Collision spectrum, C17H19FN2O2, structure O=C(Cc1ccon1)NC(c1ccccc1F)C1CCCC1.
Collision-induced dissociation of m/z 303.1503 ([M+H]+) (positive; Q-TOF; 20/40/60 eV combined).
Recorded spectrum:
strong (>30%): 109.0449 110.0233 127.0505
medium (5-30%): 82.0268 83.0312 133.0436 135.0585 177.1026 177.1091
weak (<5%): 81.0723 103.0556 128.0586 179.0800
CCS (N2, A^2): 250.4
